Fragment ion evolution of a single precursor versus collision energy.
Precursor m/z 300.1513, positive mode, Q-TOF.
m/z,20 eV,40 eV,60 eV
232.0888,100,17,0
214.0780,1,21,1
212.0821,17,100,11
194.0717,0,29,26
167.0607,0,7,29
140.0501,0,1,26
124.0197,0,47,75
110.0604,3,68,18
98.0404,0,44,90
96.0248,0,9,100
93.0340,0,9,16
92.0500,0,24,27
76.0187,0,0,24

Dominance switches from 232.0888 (C12H11FN3O+) to 96.0248 (C5H3FN+) across the collision energy range.
{"adduct": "[M+H]+", "fragments": "232.0888 C12H11FN3O+, 214.0780 C12H9FN3+, 212.0821 C12H10N3O+, 194.0717 C12H8N3+, 167.0607 C11H7N2+, 124.0197 C6H3FNO+, 98.0404 C5H5FN+, 96.0248 C5H3FN+", "formula": "C17H18FN3O", "name": "N-[3-(cyclopentylamino)phenyl]-3-fluoropyridine-4-carboxamide", "smiles": "O=C(Nc1cccc(NC2CCCC2)c1)c1ccncc1F"}
